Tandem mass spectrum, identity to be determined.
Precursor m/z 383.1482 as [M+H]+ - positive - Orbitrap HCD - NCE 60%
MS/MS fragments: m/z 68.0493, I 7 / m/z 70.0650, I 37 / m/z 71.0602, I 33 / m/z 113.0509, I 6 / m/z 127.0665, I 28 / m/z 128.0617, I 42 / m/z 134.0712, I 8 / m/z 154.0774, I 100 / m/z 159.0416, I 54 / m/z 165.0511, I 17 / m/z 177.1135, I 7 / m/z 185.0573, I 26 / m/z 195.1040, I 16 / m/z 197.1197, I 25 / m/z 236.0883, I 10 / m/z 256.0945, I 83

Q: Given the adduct [M+H]+, what is the neutral mass? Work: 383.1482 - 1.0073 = 382.1409 Da.
Only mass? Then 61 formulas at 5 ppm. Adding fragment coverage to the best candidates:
C16H23FN6S2 -0.1 ppm, 100%
C16H15FN10O -1.3 ppm, 100%
C18H18F4N4O -2.0 ppm, 100%
C13H24FN4O6P -2.2 ppm, 100%
Fragment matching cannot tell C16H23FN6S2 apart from C18H18F4N4O; the correct formula is C18H18F4N4O (-2.0 ppm, RDBE 10).
Going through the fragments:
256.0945 C13H13F3NO+, loss of C5H6FN3
197.1197 C9H14FN4+, loss of C9H5F3O
195.1040 C9H12FN4+, loss of C9H7F3O
159.0416 C8H6F3+, loss of C10H13FN4O
154.0774 C7H9FN3+, loss of C11H10F3NO
128.0617 C5H7FN3+, loss of C13H12F3NO
70.0650 C4H8N+, loss of C14H11F4N3O
Structural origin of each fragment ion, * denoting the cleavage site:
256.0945 *CCN(CC*)C(=O)Cc1cccc(C(F)(F)F)c1
197.1197 *N1CCN(c2ncnc(C)c2F)CC1
195.1040 *N1CCN(c2ncnc(C)c2F)CC1
159.0416 *Cc1cccc(C(F)(F)F)c1
The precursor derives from 1-[4-(5-fluoro-6-methylpyrimidin-4-yl)piperazin-1-yl]-2-[3-(trifluoromethyl)phenyl]ethan-1-one (C18H18F4N4O), SMILES Cc1ncnc(N2CCN(C(=O)Cc3cccc(C(F)(F)F)c3)CC2)c1F.
